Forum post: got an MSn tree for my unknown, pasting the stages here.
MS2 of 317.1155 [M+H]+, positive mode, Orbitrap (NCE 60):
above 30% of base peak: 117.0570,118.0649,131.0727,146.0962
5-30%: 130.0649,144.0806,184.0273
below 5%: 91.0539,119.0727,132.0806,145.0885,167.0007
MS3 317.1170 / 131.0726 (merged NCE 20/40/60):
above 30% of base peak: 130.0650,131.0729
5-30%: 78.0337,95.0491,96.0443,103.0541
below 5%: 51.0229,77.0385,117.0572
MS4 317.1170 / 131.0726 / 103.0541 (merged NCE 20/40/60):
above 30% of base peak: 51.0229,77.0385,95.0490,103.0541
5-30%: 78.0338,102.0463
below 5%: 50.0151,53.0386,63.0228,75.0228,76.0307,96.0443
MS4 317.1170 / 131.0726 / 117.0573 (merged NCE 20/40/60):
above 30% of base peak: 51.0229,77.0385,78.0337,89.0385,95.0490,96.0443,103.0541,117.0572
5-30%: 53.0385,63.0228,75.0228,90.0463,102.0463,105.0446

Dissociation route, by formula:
C16H18ClN4O+, minus C7H9ClN3O gives C9H9N+, minus CH2N gives C8H7+
C16H18ClN4O+, minus C7H9ClN3O gives C9H9N+, minus CH2 gives C8H7N+
1. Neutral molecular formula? C16H17ClN4O
2. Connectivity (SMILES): c1c(C(N)=O)cnc(N2CCC(c3ccccn3)CC2)c1Cl
